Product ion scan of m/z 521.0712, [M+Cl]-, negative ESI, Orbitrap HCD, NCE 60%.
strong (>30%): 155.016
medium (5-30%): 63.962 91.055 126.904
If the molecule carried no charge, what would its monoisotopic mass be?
486.1016
Proposed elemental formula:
C24H23ClN2O5S
Determine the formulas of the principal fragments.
91.055 C7H7-, 63.962 O2S-
What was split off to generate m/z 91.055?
C17H16Cl2N2O5S
Deduced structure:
Cc1ccc(S(=O)(=O)N(CC(=O)Nc2ccc3c(c2)OCCO3)Cc2ccc(Cl)cc2)cc1
